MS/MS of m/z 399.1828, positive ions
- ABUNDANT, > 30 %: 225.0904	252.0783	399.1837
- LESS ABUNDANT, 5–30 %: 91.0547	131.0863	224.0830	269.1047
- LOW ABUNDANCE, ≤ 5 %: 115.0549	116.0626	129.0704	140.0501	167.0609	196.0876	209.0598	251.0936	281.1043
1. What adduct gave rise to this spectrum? [M+H]+
2. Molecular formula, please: C24H22N4O2
3. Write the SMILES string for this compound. Cn1c(=O)[nH]c2ncc(-c3cccc(C(=O)NCC4CC4c4ccccc4)c3)cc21
4. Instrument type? Bruker timsTOF Pro 2
5. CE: 20/40/60 eV combined
6. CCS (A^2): 205.3
